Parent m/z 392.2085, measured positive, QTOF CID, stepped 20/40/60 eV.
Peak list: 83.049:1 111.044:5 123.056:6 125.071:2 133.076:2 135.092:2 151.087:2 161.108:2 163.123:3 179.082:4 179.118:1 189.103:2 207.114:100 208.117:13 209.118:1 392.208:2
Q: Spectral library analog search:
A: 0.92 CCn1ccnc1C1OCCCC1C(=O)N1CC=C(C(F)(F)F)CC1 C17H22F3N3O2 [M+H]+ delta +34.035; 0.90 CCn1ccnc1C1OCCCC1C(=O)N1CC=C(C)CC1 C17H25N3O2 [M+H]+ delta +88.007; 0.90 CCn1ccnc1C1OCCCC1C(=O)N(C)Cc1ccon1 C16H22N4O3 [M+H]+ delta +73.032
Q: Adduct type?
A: [M+H]+
Q: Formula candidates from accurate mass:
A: C22H25N5O2 (+1.0 ppm), C19H29ClF3N3 (+2.6 ppm), C11H31Cl2N9O2 (+8.8 ppm); 64 CHNOPSFCl formulas within 10 ppm
Q: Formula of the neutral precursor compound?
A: C22H25N5O2
Q: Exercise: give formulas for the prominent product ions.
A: 207.114 C11H15N2O2+, 179.082 C9H11N2O2+, 123.056 C6H7N2O+, 111.044 C6H7O2+
Q: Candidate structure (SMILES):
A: CCn1ccnc1C1OCCCC1C(=O)Nc1cc(C)nc(-c2ccccc2)n1
